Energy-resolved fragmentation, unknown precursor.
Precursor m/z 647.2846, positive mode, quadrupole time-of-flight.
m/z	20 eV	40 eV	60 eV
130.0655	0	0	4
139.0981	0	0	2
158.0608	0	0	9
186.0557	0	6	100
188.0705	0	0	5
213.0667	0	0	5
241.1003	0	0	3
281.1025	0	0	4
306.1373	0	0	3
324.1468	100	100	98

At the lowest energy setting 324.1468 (C17H18N5O2+) is the base peak; at the highest, 186.0557 (C11H8NO2+) is.
Question: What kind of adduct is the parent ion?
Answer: [2M+H]+
Question: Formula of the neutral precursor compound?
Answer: C17H17N5O2
Question: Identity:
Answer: 6-(furan-2-yl)-2-methyl-3-{3-methyl-5H,6H,7H,8H-[1,2,4]triazolo[4,3-a]pyrazine-7-carbonyl}pyridine
Question: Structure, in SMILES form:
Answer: Cc1nc(-c2ccco2)ccc1C(=O)N1CCn2c(C)nnc2C1
